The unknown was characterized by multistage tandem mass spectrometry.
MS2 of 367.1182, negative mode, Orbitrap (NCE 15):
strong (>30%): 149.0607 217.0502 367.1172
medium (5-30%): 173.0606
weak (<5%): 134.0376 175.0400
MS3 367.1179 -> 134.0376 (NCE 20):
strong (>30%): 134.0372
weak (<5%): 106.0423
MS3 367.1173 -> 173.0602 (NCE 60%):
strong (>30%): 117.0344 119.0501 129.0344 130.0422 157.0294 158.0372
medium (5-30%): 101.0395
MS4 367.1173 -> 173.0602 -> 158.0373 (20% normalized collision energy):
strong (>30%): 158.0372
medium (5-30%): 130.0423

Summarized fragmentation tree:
C21H19O6- -(C13H13O4)-> C8H6O2-
C21H19O6- -(C10H10O4)-> C11H9O2- -(CH3)-> C10H6O2-
- Which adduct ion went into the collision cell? [M-H]-
- Empirical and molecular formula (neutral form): C21H20O6
- Anyone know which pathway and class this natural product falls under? Shikimates and Phenylpropanoids; Diarylheptanoids
- Annotated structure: COc1cc(C=CC(=O)CC(=O)C=Cc2ccc(O)c(OC)c2)ccc1O
- Which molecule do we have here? curcumin
